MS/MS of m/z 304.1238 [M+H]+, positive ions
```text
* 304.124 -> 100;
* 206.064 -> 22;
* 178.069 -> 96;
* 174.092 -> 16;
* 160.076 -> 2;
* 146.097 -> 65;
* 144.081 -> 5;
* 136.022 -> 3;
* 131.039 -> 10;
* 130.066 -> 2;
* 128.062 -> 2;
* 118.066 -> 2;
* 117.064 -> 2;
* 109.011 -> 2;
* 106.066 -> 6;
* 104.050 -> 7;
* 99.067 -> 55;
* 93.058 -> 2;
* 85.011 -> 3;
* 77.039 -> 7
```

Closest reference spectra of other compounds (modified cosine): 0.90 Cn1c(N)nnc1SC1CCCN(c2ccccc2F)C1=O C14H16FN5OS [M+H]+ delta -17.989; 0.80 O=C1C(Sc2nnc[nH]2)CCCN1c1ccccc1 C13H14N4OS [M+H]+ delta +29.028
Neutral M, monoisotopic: 303.1154
Candidate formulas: C14H17N5OS (+3.8 ppm), C10H23ClFN3O2S (-6.0 ppm), C11H23F2NO2S2 (+8.9 ppm), C13H16F3N3O2 (-9.7 ppm); 36 CHNOPSFCl formulas within 10 ppm
Chemical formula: C14H17N5OS
Predicted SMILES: Cn1c(N)nnc1SC1CCCN(c2ccccc2)C1=O
Which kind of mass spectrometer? Bruker timsTOF Pro 2
Which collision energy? 20/40/60 eV combined
